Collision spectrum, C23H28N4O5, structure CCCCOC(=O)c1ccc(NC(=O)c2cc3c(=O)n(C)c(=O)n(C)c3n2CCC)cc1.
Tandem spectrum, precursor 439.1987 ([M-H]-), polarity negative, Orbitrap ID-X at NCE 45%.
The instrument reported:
m/z              intensidade [%]  atribuição
163.0375         7
176.0453         7
177.0532         2
178.0608         100
397.1498         4                C20H21N4O5-
